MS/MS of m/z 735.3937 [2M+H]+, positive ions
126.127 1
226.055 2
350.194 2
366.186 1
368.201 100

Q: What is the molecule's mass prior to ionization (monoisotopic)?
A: 367.1930
Q: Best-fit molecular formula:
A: C18H29N3O3S
Q: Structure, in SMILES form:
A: C1(NC(=O)c2ccc(CNS(=O)(=O)CC)cc2)CN(C(C)C)CC1C
Q: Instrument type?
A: Bruker timsTOF Pro 2
Q: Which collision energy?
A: stepped 20/40/60 eV
Q: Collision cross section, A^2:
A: 267.2
